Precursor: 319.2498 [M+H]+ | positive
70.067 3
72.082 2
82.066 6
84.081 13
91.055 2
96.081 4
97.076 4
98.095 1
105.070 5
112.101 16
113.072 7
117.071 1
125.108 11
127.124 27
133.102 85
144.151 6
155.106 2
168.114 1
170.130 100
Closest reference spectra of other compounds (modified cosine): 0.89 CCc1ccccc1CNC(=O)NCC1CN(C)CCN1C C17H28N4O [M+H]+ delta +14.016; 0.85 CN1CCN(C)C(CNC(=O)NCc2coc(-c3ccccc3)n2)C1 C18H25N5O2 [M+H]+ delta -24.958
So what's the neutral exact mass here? 318.2420
Molecular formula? C18H30N4O
What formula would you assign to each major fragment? 170.130 C8H16N3O+, 133.102 C10H13+, 127.124 C7H15N2+
Identify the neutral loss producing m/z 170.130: C10H15N
Propose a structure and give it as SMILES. Cc1cc(C)c(CNC(=O)NCC2CN(C)CCN2C)c(C)c1
Which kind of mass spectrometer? Bruker timsTOF Pro 2
CE: 40 eV
CCS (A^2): 179.4
